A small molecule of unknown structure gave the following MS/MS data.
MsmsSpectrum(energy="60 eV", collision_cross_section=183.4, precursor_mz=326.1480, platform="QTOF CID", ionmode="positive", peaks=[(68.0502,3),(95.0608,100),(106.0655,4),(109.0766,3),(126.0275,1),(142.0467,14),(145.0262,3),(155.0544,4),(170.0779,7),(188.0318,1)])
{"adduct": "[M+H]+", "formula": "C16H18F3N3O", "smiles": "CCN(C(=O)CCc1cnn(C)c1)c1ccc(C(F)(F)F)cc1", "name": "N-ethyl-3-(1-methyl-1H-pyrazol-4-yl)-N-[4-(trifluoromethyl)phenyl]propanamide"}
